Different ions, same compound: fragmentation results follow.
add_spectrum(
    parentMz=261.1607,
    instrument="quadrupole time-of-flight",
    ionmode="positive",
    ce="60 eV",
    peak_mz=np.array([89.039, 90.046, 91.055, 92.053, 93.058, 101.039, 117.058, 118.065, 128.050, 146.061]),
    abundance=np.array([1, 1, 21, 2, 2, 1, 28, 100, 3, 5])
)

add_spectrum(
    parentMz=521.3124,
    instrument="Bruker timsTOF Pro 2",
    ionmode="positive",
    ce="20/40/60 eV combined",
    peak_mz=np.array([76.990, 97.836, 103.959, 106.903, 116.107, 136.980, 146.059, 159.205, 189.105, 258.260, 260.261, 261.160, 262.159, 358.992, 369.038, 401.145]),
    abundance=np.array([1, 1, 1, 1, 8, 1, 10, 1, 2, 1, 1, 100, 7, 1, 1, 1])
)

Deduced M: 260.1534 from 261.1607 as [M+H]+, 260.1526 from 521.3124 as [2M+H]+.
Formula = C15H20N2O2
Fragments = from the [2M+H]+ precursor, 261.160 C15H21N2O2+, 146.059 C9H8NO+, 116.107 C6H14NO+
Smiles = C1C(C(=O)NC2CC(O)C2(C)C)C1c1cccnc1
